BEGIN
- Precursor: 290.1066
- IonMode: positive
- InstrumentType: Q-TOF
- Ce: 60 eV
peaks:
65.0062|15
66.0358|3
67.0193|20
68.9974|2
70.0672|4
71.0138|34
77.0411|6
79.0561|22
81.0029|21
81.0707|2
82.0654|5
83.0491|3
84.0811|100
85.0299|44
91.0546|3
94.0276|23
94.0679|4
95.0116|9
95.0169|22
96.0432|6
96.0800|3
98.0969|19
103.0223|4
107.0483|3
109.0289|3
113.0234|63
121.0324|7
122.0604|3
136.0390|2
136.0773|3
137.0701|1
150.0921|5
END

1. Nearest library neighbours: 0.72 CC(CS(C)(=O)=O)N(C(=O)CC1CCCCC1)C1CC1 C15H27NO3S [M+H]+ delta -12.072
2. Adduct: [M+H]+
3. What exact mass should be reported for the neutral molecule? 289.0984
4. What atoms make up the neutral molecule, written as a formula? C12H19NO5S
5. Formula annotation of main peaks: 113.0234 C5H5O3+, 94.0276 C5H4NO+, 85.0299 C4H5O2+, 84.0811 C5H10N+, 71.0138 C3H3O2+
6. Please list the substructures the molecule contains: carboxylic acid, amide, sulfone
7. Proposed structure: CC(CS(C)(=O)=O)N(C(=O)C1CC1C(=O)O)C1CC1
